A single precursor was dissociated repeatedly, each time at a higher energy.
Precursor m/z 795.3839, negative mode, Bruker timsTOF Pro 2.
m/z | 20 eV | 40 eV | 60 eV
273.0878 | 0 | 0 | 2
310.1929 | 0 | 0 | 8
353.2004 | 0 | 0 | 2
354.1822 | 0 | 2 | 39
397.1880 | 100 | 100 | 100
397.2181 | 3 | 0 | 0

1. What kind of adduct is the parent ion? [2M-H]-
2. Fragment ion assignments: 397.1880 C21H25N4O4-
3. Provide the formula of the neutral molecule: C21H26N4O4
4. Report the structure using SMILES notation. CC(C)(C)c1cc(C(=O)Nc2ccc(C(=O)N3CCC(C(=O)O)CC3)cc2)[nH]n1
